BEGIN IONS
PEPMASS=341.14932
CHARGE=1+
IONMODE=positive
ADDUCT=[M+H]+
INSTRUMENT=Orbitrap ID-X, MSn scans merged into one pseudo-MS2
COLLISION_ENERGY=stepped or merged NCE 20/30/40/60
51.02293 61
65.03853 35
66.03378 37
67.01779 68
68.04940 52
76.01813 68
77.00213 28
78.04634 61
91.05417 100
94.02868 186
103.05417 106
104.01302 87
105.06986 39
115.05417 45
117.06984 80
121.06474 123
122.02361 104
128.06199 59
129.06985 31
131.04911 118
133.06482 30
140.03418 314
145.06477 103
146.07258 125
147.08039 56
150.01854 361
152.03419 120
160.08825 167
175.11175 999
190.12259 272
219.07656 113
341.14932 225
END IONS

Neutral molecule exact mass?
340.1423
How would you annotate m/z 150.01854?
C7H4NO3+
Loss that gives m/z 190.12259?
C7H5NO3
Elemental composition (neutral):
C19H20N2O4
Identify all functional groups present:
carboxylic acid, amide, methoxy, benzene ring, pyridine, pyrrolidine
Structure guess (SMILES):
COc1cccc(CC2CCCN2C(=O)c2cncc(C(=O)O)c2)c1
